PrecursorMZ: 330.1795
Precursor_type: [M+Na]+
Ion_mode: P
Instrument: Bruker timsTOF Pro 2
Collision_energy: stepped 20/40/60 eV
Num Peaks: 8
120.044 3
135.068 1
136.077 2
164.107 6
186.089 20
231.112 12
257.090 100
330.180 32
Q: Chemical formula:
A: C16H25N3O3
Q: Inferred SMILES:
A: CCOc1ccccc1NC(C)C(=O)NC(=O)NC(C)(C)C
